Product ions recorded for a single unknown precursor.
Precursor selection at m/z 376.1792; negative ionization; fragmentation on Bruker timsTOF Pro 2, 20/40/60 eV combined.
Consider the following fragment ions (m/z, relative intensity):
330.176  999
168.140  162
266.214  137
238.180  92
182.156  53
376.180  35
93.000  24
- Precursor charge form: [M-H]-
- Assign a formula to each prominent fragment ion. 330.176 C20H20N5-
- Loss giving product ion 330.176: CH2O2
- Give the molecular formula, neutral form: C21H23N5O2
- Best-matching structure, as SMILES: O=C(NC(CN1CCOCC1)c1ccccc1)c1cc(-n2ccnc2)ccn1
